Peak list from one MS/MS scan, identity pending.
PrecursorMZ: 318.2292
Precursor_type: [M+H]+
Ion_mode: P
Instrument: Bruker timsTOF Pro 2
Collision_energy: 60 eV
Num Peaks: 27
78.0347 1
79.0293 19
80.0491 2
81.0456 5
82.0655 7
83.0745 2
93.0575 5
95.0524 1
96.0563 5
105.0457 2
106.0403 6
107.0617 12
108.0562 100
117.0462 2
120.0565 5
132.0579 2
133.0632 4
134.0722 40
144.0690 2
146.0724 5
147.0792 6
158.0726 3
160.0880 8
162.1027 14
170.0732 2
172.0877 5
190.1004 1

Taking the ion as [M+H]+, the neutral mass is 318.2292 - 1.0073 = 317.2219 Da.
9 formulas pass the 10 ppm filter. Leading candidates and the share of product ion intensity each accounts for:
C17H27N5O +1.1 ppm, 99%
C14H28FN5O2 -2.5 ppm, 81%
C15H32N3O2P -4.1 ppm, 42%
C16H32ClN3O -4.6 ppm, 32%
C17H32FNOS +9.6 ppm, 46%
Going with C17H27N5O here - most fragments fit it, +1.1 ppm off, RDBE 7.
Interpreting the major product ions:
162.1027 C9H12N3+, loss of C8H16N2O
160.0880 C9H10N3+, loss of C8H18N2O
134.0722 C7H8N3+, loss of C10H20N2O
108.0562 C5H6N3+, loss of C12H22N2O
107.0617 C6H7N2+, loss of C11H21N3O
82.0655 C5H8N+, loss of C12H20N4O
79.0293 C4H3N2+, loss of C13H25N3O
Which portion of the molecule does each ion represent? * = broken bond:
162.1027 *C1CCN(c2cnccn2)CC1
160.0880 *C1CCN(c2cnccn2)CC1
79.0293 *c1cnccn1
The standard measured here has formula C17H27N5O and structure CC1CN(C(=O)C2CCN(c3cnccn3)CC2)CC1N(C)C.
